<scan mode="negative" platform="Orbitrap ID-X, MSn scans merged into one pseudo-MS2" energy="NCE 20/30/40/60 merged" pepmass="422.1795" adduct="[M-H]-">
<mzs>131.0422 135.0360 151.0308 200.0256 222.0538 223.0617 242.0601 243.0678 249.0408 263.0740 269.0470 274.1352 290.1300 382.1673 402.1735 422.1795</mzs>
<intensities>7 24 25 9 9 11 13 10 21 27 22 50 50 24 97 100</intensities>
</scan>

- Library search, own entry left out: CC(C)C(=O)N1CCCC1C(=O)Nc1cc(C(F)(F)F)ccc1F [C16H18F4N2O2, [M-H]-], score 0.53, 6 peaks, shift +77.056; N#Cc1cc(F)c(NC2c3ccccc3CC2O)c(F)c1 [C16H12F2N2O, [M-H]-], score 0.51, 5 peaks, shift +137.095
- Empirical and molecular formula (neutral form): C20H24F3N5O2
- Label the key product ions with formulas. 402.1735 C20H22F2N5O2-; 382.1673 C20H21FN5O2-; 151.0308 C7H4FN2O-; 135.0360 C7H4FN2-; 131.0422 C5H5F2N2-
- Any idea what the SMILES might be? CC1CCCCN1CC(=O)Nc1ccc(F)c(NC(=O)c2cnn(C)c2C(F)F)c1
